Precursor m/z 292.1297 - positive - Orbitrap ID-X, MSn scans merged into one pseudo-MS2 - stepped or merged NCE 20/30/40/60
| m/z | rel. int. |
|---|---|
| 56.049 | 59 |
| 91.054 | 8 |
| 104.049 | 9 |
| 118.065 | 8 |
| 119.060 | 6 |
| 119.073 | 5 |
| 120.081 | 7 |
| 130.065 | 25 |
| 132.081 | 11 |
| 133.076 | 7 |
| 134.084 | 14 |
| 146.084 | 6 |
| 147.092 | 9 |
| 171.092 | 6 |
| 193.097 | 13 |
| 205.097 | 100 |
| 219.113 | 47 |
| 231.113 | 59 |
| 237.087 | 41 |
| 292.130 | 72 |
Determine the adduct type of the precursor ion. [M+H]+
Formula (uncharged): C14H17N3O4
Precursor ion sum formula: C14H18N3O4+
Note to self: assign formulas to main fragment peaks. 231.113 C13H15N2O2+, 205.097 C11H13N2O2+, 56.049 C3H6N+
Report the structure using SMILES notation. NCC1CN(c2ccc(N3CCOCC3=O)cc2)C(=O)O1
